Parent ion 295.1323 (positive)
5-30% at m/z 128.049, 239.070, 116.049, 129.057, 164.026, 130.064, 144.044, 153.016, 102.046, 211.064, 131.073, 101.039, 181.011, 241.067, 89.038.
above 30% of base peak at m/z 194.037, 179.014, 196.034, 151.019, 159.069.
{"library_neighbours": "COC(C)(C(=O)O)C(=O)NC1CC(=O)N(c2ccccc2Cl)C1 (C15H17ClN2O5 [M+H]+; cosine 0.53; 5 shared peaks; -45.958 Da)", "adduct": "[M+H]+", "neutral_mass": "294.1247", "candidate_formulas": "C14H19ClN4O (+1.0 ppm), C17H20F2S (-1.2 ppm), C15H14N6O (+7.2 ppm), C13H20F2O5 (-9.7 ppm), C10H23N4O2PS (-9.9 ppm); 33 CHNOPSFCl formulas within 10 ppm", "formula": "C14H19ClN4O", "precursor_ion": "C14H20ClN4O+", "neutral_losses": "C4H8 (butene) to 239.070", "smiles": "COc1ccc(Cl)c(-n2cc(CNC(C)(C)C)nn2)c1", "instrument": "Bruker timsTOF Pro 2", "collision_energy": "stepped 20/40/60 eV", "ccs": "174.9"}
